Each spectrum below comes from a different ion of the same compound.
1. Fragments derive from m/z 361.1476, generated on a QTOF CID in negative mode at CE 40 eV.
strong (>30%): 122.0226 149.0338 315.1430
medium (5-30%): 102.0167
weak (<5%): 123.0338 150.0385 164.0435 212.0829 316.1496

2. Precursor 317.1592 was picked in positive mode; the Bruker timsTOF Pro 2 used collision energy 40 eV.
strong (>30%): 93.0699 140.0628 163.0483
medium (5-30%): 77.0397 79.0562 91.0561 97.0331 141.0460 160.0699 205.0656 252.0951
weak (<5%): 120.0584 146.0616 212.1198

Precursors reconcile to 316.1494 from 361.1476 as [M+HCOO]-; 316.1519 from 317.1592 as [M+H]+.
Which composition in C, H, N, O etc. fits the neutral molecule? C14H19F3N4O
For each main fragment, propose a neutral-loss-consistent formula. from the [M+HCOO]- precursor, 315.1430 C14H18F3N4O-; 212.0829 C12H10N3O-; 149.0338 C5H4F3N2-
Give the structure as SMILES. Cn1ncc(C(F)(F)F)c1CNC(=O)C1CC2CC(N)C2C1
